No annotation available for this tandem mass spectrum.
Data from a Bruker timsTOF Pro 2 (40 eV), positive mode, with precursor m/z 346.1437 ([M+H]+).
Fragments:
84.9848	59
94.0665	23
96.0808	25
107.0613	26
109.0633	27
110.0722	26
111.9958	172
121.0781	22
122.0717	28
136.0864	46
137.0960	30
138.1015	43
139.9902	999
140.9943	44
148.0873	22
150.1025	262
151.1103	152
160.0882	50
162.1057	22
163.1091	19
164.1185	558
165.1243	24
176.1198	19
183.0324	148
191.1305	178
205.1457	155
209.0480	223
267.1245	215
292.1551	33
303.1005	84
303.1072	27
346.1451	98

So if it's [M+H]+, the molecule itself is 346.1437 - 1.0073 = 345.1364 Da.
63 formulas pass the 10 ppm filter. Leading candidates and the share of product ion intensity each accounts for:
C14H23N3O5S +1.7 ppm, 98%
C17H20ClN5O +2.3 ppm, 97%
C16H20N5O2P +2.8 ppm, 98%
Coverage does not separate C17H20ClN5O from C14H23N3O5S; the formula is C17H20ClN5O (+2.3 ppm, RDBE 10).
Peak-by-peak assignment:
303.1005 C15H16ClN4O+, loss of C2H5N
267.1245 C15H15N4O+, loss of C2H6ClN
209.0480 C10H10ClN2O+, loss of C7H11N3
205.1457 C11H17N4+, loss of C6H4ClNO
183.0324 C8H8ClN2O+, loss of C9H13N3
164.1185 C9H14N3+, loss of C8H7ClN2O
150.1025 C8H12N3+, loss of C9H9ClN2O
139.9902 C6H3ClNO+, loss of C11H18N4
111.9958 C5H3ClN+, loss of C12H18N4O
Parts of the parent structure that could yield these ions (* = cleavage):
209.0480 *CCN(CC*)C(=O)c1ccncc1Cl
205.1457 *N1CCN(c2cc(C3(C)CC3)n[nH]2)CC1
139.9902 *C(=O)c1ccncc1Cl
111.9958 *c1ccncc1Cl
Record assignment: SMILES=CC1(c2cc(N3CCN(C(=O)c4ccncc4Cl)CC3)[nH]n2)CC1; formula=C17H20ClN5O
